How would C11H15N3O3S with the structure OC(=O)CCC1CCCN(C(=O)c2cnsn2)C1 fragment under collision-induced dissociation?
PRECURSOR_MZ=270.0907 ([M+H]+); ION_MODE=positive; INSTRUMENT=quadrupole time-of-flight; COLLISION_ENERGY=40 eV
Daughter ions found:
85.970 | 13
112.981 | 100
208.054 | 32
